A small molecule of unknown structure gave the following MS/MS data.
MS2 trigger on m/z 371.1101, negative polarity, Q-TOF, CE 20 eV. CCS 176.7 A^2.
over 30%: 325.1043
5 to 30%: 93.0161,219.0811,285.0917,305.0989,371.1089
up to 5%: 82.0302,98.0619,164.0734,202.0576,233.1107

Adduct [M+HCOO]- -> M = 371.1101 - 44.9982 = 326.1119 Da
Of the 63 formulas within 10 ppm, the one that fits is C12H20F2N2O4S (+2.2 ppm, RDBE 3).
Key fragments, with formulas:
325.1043 C12H19F2N2O4S-, loss of formic acid from the adduct (CH2O2)
285.0917 C12H17N2O4S-, loss of CH4F2O2
219.0811 C8H15N2O3S-, loss of C5H6F2O3
93.0161 C3H3F2O-, loss of C10H18N2O5S
82.0302 C4H4NO-, loss of C9H17F2NO5S
Each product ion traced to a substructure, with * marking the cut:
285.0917 *C(*)C1(O)CN(C(=O)C2CCCN(S(=O)(=O)CC)C2)C1
219.0811 *N(*)C(=O)C1CCCN(S(=O)(=O)CC)C1
Formula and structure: C12H20F2N2O4S; CCS(=O)(=O)N1CCCC(C(=O)N2CC(O)(C(F)F)C2)C1
